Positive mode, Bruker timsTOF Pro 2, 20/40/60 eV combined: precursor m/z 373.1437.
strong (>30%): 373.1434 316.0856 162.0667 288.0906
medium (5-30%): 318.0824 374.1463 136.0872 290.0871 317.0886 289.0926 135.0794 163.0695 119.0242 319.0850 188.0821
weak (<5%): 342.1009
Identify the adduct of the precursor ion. [M+H]+
What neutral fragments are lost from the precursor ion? CH5N (methylamine) to 342.1009
Formula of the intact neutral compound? C19H21ClN4O2
Structure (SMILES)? CN1CCN(c2ccc(NC(=O)C3Cc4cc(Cl)ccc4O3)cn2)CC1
